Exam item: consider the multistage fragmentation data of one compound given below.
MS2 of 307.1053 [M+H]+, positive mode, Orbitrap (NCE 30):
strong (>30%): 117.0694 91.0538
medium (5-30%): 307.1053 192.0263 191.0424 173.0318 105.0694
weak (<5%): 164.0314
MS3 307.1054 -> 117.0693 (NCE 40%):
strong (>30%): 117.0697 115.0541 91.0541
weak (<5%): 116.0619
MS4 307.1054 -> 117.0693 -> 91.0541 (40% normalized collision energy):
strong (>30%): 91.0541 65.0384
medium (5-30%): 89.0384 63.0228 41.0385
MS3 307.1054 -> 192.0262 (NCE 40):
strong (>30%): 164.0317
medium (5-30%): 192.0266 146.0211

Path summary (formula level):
C16H14F3N2O+ -(C7H5F3N2O)-> C9H9+ -(C2H2)-> C7H7+
C16H14F3N2O+ -(C6H10FN)-> C10H4F2NO+
FORMULA: C16H13F3N2O
SMILES: FC(F)(F)c1ccc(C2=NC(Cc3ccccc3)CO2)nc1
NAME: (S)-4-Benzyl-2-(5-(trifluoromethyl)pyridin-2-yl)-4,5-dihydrooxazole
